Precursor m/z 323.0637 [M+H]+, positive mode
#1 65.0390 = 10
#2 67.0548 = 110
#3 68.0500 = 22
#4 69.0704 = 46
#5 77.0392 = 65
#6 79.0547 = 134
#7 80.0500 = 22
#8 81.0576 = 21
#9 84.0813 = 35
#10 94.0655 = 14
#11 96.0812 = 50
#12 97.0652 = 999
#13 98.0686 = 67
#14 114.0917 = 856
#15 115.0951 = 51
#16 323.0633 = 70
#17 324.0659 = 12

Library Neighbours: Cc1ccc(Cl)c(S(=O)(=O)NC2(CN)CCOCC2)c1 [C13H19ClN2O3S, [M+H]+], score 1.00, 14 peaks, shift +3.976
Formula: C12H16ClFN2O3S
Fragments: 114.0917 C6H12NO+; 97.0652 C6H9O+; 79.0547 C6H7+
Smiles: NCC1(NS(=O)(=O)c2cc(F)cc(Cl)c2)CCOCC1
Instrument: Bruker timsTOF Pro 2
Collision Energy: 20/40/60 eV combined
Ccs: 173.9
